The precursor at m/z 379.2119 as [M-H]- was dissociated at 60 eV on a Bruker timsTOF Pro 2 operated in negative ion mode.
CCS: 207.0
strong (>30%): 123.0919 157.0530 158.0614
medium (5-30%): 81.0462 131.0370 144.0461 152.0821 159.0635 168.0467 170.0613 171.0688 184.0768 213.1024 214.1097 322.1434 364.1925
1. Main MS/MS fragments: 170.0613 C11H8NO-, 158.0614 C10H8NO-, 144.0461 C9H6NO-, 123.0919 C7H11N2-, 81.0462 C4H5N2-
2. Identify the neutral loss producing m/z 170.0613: C11H19N3O
3. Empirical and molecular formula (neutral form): C22H28N4O2
4. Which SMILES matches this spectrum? COc1ccc2[nH]cc(C3CCN(C(=O)c4cnn(C(C)C)c4C)CC3)c2c1
5. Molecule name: 5-methoxy-3-{1-[5-methyl-1-(propan-2-yl)-1H-pyrazole-4-carbonyl]piperidin-4-yl}-1H-indole
